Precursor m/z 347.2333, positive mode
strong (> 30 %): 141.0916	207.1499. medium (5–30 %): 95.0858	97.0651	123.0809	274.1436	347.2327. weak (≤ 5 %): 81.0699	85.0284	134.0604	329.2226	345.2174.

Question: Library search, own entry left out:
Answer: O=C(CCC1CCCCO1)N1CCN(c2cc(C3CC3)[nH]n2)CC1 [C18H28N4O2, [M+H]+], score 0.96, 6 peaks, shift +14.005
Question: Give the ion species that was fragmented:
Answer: [M+H]+
Question: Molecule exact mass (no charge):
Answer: 346.2256
Question: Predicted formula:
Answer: C20H30N2O3
Question: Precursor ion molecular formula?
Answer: C20H31N2O3+
Question: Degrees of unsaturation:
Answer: 7
Question: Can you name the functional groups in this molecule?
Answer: amide, benzene ring
Question: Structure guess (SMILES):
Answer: CCC(C)NC(=O)c1ccc(NC(=O)CCC2CCCCO2)c(C)c1
Question: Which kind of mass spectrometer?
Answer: Bruker timsTOF Pro 2
Question: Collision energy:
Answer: 20 eV
Question: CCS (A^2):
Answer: 201.3
